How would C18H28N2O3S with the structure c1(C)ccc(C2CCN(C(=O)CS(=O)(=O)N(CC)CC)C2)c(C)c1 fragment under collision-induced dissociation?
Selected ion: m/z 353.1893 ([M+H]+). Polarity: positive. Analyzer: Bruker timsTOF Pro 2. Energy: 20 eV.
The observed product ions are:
74.0971 22 C4H12N+
133.0652 6
159.1172 6 C12H15+
174.1279 2 C12H16N+
188.1437 8 C13H18N+
202.1235 5 C13H16NO+
216.1387 7 C14H18NO+
280.1008 100 C14H18NO3S+
353.1901 26 C18H29N2O3S+
